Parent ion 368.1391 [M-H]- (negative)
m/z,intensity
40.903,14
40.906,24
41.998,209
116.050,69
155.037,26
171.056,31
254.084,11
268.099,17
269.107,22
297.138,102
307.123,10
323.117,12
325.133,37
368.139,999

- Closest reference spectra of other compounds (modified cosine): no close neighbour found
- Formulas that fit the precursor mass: C17H30Cl2FNS (+1.0 ppm), C15H29ClFN3S2 (-3.2 ppm), C23H19N3O2 (-3.7 ppm); 36 CHNOPSFCl formulas within 5 ppm
- Chemical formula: C23H19N3O2
- MS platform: Orbitrap ID-X
- CE: NCE 20/45/60 merged
